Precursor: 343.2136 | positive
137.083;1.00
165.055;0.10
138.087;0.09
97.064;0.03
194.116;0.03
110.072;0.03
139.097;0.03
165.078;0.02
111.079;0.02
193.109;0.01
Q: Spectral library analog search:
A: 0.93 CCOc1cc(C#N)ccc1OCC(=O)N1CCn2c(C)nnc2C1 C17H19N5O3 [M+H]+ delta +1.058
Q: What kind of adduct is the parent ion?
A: [M+H]+
Q: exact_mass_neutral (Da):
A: 342.2056
Q: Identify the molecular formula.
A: C19H26N4O2
Q: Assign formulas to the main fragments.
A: 137.083 C6H9N4+; 110.072 C5H8N3+; 97.064 C6H9O+
Q: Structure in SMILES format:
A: Cc1ccc(C(C)C)cc1OC(C)C(=O)N1CCn2c(C)nnc2C1
Q: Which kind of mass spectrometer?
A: Bruker timsTOF Pro 2
Q: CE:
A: 40 eV
Q: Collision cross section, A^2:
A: 177.6
